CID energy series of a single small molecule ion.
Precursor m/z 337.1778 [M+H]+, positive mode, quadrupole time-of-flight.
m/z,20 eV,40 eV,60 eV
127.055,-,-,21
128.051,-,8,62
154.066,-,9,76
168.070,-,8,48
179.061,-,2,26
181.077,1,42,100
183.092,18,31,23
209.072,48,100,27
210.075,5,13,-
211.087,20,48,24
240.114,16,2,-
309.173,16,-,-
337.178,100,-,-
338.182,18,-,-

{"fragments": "128.051 C9H6N+", "formula": "C18H20N6O", "smiles": "c1(-n2nnc(C(=O)N3CCC(CN)C3)c2C)cccc2ncccc12"}
